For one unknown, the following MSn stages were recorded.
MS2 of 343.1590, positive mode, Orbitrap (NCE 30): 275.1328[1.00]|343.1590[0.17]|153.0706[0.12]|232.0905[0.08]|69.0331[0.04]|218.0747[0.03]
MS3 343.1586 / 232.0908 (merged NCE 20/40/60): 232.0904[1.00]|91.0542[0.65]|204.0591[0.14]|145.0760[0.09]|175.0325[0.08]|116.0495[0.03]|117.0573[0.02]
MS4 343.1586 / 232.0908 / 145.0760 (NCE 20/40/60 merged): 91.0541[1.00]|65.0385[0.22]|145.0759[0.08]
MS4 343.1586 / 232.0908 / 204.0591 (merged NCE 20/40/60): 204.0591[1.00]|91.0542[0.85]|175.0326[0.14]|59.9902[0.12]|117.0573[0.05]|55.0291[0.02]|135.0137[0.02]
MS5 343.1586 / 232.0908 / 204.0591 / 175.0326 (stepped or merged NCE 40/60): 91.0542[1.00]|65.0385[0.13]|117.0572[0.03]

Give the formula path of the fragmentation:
C18H23N4OS+, minus C6H9NO gives C12H14N3S+, minus C2H4 gives C10H10N3S+, minus CH3N gives C9H7N2S+
Which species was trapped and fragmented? [M+H]+
Candidate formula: C18H22N4OS
Output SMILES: c1cccc(Cc2nnc(N3CCCN(C(=O)C4CC4)CC3)s2)c1
